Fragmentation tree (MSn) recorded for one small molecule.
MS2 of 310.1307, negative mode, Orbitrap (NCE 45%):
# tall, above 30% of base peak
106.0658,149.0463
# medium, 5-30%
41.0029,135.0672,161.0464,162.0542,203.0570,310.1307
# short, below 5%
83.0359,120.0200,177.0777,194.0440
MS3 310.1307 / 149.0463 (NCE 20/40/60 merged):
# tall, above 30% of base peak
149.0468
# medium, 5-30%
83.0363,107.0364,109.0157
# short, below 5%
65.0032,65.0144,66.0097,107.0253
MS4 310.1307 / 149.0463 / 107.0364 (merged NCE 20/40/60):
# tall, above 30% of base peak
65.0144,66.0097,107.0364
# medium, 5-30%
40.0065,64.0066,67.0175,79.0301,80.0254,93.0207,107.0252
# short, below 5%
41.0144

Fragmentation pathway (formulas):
C16H16N5O2-, minus C10H11NO gives C6H5N4O-, minus C2H2O gives C4H3N4-
PRECURSOR_TYPE:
[M-H]-
Chemical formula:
C16H17N5O2
Propose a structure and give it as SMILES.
c1cc(NC(=O)CCc2c(C)nc3nc[nH]n3c2=O)ccc1C
